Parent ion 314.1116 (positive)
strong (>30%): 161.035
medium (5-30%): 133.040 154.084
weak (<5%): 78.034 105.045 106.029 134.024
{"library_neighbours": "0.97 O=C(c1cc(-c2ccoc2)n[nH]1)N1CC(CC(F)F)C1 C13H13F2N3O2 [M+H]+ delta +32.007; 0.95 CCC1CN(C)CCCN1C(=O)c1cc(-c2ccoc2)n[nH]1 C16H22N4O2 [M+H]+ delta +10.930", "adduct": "[M+H]+", "formula": "C14H14F3N3O2", "fragments": "161.035 C8H5N2O2+; 154.084 C6H11F3N+; 133.040 C7H5N2O+; 105.045 C6H5N2+", "smiles": "CC1(CC(F)(F)F)CN(C(=O)c2c[nH]nc2-c2ccoc2)C1", "instrument": "Bruker timsTOF Pro 2", "collision_energy": "40 eV", "ccs": "166.2"}
